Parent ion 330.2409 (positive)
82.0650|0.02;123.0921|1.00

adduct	[M+H]+
candidate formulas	C16H31F4NO (-1.7 ppm), C19H30F3N (+1.8 ppm), C17H27N7 (+2.5 ppm), C11H29F2N7O2 (-4.4 ppm); 10 CHNOPSFCl formulas within 10 ppm
formula	C17H27N7
smiles	CNc1cc(N2CCCC2CNCc2c(C)nn(C)c2C)ncn1
instrument	Bruker timsTOF Pro 2
collision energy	60 eV
ccs	181.7
